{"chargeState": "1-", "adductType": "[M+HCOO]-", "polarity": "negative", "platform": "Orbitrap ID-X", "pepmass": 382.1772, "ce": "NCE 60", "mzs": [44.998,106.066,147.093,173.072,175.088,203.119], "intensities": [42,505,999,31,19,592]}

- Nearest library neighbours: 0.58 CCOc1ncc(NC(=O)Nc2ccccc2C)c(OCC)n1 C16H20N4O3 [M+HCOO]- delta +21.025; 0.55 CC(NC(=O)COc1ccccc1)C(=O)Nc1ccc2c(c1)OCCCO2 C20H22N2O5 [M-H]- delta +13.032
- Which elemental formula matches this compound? C20H23N3O2
- Can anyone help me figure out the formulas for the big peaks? 203.119 C12H15N2O-, 173.072 C10H9N2O-, 147.093 C9H11N2-, 106.066 C7H8N-
- What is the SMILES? C1CCN(C(=O)CC)c2cc(NC(=O)Nc3cccc(C)c3)ccc21
